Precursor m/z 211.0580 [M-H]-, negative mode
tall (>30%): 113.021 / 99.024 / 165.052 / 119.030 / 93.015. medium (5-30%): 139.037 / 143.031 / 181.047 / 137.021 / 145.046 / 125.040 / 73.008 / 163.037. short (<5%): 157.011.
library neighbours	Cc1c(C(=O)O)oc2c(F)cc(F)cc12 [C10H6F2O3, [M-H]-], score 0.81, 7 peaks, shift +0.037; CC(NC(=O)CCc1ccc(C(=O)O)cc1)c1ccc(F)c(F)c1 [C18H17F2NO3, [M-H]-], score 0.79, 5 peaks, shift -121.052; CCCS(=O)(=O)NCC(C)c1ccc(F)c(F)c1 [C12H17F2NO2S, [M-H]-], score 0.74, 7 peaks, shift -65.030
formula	C11H10F2O2
fragments	165.052 C10H7F2-; 119.030 C8H4F-; 113.021 C6H3F2-; 99.024 C8H3-; 93.015 C6H2F-
rdbe	6
smiles	c1(F)ccc(C2(C)CC2C(=O)O)cc1F
instrument	Orbitrap ID-X
collision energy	NCE 60%
